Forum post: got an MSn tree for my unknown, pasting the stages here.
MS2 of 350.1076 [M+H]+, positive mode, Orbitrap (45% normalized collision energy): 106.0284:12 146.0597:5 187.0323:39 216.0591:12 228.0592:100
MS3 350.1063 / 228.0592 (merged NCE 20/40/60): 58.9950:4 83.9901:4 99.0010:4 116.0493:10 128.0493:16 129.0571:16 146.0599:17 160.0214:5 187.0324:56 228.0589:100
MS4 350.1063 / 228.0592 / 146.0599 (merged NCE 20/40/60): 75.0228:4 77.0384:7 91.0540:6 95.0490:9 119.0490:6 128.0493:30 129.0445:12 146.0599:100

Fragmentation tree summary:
C18H16N5OS+, minus C6H6N2O gives C12H10N3S+
Q: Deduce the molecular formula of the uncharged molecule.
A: C18H15N5OS
Q: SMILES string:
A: Cc1nn2c(CNC(=O)c3cccnc3)c(-c3ccccc3)nc2s1
Q: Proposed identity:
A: N-({2-METHYL-6-PHENYLIMIDAZO[2,1-B][1,3,4]THIADIAZOL-5-YL}METHYL)PYRIDINE-3-CARBOXAMIDE
